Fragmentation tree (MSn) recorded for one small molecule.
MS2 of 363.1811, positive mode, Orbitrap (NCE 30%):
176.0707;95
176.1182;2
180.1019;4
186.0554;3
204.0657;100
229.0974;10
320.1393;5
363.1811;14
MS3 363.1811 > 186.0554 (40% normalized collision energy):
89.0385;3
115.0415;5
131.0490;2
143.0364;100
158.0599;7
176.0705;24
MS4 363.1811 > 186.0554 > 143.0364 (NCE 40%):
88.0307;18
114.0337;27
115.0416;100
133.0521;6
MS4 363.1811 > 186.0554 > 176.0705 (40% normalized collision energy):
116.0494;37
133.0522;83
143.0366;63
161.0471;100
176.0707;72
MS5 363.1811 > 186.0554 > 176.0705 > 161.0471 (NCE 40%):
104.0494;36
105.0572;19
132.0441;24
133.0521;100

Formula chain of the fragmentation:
C21H23N4O2+ -(C10H15N3)-> C11H8NO2+ -(C2H3O)-> C9H5NO+
Q: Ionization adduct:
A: [M+H]+
Q: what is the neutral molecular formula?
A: C21H22N4O2
Q: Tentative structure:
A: COc1nc(C(=O)N2CCN(c3cnccc3C)CC2)cc2ccccc12
